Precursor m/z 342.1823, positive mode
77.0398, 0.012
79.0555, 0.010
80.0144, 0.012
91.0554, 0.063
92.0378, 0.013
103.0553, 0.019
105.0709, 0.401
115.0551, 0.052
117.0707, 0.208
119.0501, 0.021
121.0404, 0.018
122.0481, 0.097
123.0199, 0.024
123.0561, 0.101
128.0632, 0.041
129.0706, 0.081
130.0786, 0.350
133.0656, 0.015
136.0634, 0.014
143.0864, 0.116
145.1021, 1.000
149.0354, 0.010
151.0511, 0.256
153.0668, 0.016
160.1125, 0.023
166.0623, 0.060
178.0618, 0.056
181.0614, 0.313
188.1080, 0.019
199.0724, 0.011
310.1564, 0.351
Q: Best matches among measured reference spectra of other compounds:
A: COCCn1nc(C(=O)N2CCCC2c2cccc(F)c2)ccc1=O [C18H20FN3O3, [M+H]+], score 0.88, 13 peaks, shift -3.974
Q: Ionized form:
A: [M+H]+
Q: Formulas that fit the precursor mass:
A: C14H26F3N3OS (+0.5 ppm), C17H28NO4P (-1.7 ppm), C19H23N3O3 (+3.2 ppm), C14H29F2N3S2 (-6.1 ppm); 40 CHNOPSFCl formulas within 10 ppm
Q: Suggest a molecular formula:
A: C19H23N3O3
Q: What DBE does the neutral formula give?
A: 10
Q: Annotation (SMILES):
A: COCCn1nc(C(=O)N2CCCC2c2cccc(C)c2)ccc1=O
Q: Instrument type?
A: Bruker timsTOF Pro 2
Q: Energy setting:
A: 40 eV
Q: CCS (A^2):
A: 179.3
